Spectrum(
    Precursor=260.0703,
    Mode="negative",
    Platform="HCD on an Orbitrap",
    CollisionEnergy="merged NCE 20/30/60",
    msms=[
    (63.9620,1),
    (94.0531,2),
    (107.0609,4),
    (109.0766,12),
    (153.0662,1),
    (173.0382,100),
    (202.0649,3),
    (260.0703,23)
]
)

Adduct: [M-H]-
Formula: C9H15N3O4S
Precursor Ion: C9H14N3O4S-
Smiles: Cc1nn(C)c(C)c1S(=O)(=O)N(C)CC(=O)O
